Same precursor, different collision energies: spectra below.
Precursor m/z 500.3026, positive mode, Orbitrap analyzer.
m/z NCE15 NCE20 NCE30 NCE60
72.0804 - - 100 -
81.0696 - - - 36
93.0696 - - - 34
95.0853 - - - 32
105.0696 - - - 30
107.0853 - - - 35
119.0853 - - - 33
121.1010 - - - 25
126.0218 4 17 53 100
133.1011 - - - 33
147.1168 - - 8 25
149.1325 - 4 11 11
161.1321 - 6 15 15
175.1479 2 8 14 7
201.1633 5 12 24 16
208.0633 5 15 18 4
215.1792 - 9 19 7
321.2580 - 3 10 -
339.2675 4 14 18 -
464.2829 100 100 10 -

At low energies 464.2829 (C26H42NO4S+) dominates the spectrum; 126.0218 (C2H8NO3S+) does so at high energies.
Q: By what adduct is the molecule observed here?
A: [M+H]+
Q: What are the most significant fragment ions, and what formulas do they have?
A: 464.2829 C26H42NO4S+, 339.2675 C24H35O+, 215.1792 C16H23+, 208.0633 C7H14NO4S+, 201.1633 C15H21+, 175.1479 C13H19+, 161.1321 C12H17+, 149.1325 C11H17+
Q: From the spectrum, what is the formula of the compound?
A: C26H45NO6S
Q: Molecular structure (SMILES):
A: CC(CCC(=O)NCCS(=O)(=O)O)C1CCC2C3C(O)CC4CC(O)CCC4(C)C3CCC12C
Q: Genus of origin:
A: Homo
